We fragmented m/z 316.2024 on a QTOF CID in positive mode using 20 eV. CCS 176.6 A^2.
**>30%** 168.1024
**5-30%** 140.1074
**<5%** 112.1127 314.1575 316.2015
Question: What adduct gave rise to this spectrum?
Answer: [M+H]+
Question: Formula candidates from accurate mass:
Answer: C18H25N3O2 (+1.4 ppm), C15H29ClF3N (+3.4 ppm), C17H30ClNO2 (-4.4 ppm); 18 CHNOPSFCl formulas within 10 ppm
Question: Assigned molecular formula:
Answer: C18H25N3O2
Question: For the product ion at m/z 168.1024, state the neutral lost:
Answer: C9H12N2
Question: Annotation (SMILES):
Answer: O=C1CCCCCCN1CC(=O)N(Cc1cccnc1)C1CC1
